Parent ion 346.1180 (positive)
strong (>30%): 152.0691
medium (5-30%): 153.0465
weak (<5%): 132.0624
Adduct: [M+H]+
Candidate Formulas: C13H25Cl2NO5 (-0.7 ppm), C15H15F4N3O2 (+2.0 ppm), C14H29Cl2NS2 (-3.3 ppm), C17H22ClF2NS (-6.5 ppm), C12H19F4N3O2S (-7.8 ppm); 79 CHNOPSFCl formulas within 10 ppm
Formula: C15H15F4N3O2
Groups: amide, benzene ring, piperidine, trifluoromethyl, aryl fluoride
Smiles: c1cc(F)cc2nc(NC3CCC(C(F)(F)F)N(C(C)=O)C3)oc12
Name: 1-{5-[(5-fluoro-1,3-benzoxazol-2-yl)amino]-2-(trifluoromethyl)piperidin-1-yl}ethan-1-one
Instrument: Bruker timsTOF Pro 2
Collision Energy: 40 eV
Ccs: 168.8
